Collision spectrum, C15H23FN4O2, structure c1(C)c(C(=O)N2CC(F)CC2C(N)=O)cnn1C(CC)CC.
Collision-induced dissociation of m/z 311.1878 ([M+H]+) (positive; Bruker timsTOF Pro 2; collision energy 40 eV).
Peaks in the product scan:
ProductMz | Relative | ion
:--- | :--- | :---
88.056 | 0.027 | C4H7FN+
109.040 | 1.000 | C5H5N2O+
179.118 | 0.059 | C10H15N2O+
